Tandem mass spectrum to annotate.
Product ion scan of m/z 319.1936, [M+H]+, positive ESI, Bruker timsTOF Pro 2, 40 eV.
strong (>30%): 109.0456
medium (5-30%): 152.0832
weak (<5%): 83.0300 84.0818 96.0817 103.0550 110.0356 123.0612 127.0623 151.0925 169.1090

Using [M+H]+, the arithmetic 319.1936 - 1.0073 gives 318.1863 Da for M.
Of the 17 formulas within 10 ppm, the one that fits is C17H23FN4O (+2.3 ppm, RDBE 8).
Assigned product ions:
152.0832 C7H10N3O+, loss of C10H14FN
109.0456 C7H6F+, loss of C10H18N4O; fluorobenzyl
84.0818 C5H10N+, loss of C12H14FN3O
Each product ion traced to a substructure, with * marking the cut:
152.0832 *C(=O)c1nnn(C(C)C)c1C
109.0456 *C(*)c1ccccc1F
The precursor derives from N-[1-(2-fluorophenyl)-2-methylpropyl]-5-methyl-1-(propan-2-yl)-1H-1,2,3-triazole-4-carboxamide (C17H23FN4O), SMILES Cc1c(C(=O)NC(c2ccccc2F)C(C)C)nnn1C(C)C.
